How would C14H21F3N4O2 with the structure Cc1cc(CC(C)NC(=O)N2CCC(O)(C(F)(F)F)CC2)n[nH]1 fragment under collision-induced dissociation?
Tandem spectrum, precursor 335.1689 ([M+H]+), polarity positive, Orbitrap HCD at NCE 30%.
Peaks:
123.0914 404 C7H11N2+
166.0973 999 C8H12N3O+
170.0786 524 C6H11F3NO+
